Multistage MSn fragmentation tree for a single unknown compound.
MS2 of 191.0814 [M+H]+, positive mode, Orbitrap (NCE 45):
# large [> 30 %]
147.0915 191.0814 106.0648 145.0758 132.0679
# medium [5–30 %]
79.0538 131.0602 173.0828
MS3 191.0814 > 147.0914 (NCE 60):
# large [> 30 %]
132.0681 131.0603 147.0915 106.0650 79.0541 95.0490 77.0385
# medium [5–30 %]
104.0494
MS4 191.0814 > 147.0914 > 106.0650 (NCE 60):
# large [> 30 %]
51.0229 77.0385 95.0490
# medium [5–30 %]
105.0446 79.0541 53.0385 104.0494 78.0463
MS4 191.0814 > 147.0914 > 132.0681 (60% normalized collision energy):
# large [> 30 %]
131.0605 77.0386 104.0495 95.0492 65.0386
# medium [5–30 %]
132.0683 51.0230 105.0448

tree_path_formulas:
C10H11N2O2+ -(CO2)-> C9H11N2+ -(C2H3N)-> C7H8N+
C10H11N2O2+ -(CO2)-> C9H11N2+ -(CH3)-> C8H8N2+
What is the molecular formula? C10H10N2O2
Inferred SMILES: Cc1nc2cc(C(=O)O)ccc2n1C
